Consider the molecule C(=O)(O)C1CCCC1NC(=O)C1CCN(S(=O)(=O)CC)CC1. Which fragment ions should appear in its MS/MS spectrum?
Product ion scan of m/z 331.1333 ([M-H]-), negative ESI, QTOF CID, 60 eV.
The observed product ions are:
```
63.9625, 55 <O2S->
64.9710, 8 <HO2S->
78.9742, 25 <HNO2S->
79.9818, 79 <H2NO2S->
91.9826, 3 <CH2NO2S->
93.0015, 42 <C2H5O2S->
108.0135, 100 <C2H6NO2S->
127.0878, 42 <C6H11N2O->
128.0721, 93 <C6H10NO2->
148.0432, 36 <C5H10NO2S->
176.0734, 7 <C10H10NO2->
176.0772, 2 <C7H14NO2S->
```
CCS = 175.1
